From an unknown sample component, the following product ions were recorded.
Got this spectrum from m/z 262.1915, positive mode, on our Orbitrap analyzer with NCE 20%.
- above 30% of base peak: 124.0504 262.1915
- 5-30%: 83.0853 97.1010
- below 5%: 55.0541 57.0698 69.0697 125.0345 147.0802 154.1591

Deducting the [M+H]+ adduct from the precursor gives 262.1915 - 1.0073 = 261.1842 Da.
Tolerance 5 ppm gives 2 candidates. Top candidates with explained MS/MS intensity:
C15H23N3O +0.4 ppm, 98%
C12H24FN3O2 -4.0 ppm, 24%
C15H23N3O was retained as the molecular formula: +0.4 ppm, RDBE 6, best fragment agreement.
How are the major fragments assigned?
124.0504 C5H6N3O+, loss of C10H18
97.1010 C7H13+, loss of C8H11N3O
83.0853 C6H11+, loss of C9H13N3O
57.0698 C4H9+, loss of C11H15N3O; butyl cation
Each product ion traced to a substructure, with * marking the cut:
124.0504 *NC(=O)c1cccnn1
97.1010 *CC1CCCCC1
83.0853 *C1CCCCC1
Formula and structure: C15H23N3O; c1ccnnc1C(=O)NC(C)CCC1CCCCC1
Isomeric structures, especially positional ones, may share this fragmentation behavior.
